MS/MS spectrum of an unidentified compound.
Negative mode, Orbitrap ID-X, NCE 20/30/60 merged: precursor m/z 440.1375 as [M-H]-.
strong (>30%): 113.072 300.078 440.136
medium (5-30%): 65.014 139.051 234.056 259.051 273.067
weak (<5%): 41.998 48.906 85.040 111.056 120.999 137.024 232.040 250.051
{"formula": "C19H22F3N5O2S", "smiles": "Cc1nc(NC(=O)N2CCCC2C(N)=O)sc1-c1ccnc(C(C)(C)C(F)(F)F)c1", "name": "alpelisib"}
